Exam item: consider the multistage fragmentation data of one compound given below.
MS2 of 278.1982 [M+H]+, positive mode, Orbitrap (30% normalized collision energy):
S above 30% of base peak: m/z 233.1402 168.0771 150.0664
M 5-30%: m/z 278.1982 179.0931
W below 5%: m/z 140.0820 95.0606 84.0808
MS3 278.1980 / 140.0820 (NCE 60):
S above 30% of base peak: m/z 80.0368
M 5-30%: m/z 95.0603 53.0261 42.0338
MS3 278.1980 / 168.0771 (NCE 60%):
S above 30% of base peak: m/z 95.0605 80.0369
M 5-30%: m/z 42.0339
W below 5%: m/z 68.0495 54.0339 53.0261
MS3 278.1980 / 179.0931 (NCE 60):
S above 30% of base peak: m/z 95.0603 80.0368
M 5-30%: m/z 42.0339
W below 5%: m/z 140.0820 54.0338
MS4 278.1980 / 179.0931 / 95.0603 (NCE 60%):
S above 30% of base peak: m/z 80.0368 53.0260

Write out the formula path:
C14H24N5O+, minus C6H13N gives C8H11N4O+, minus C3H4N2O gives C5H7N2+
{"formula": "C14H23N5O", "smiles": "CN(C)c1cnc(C(=O)N2CCCC(N(C)C)C2)cn1"}
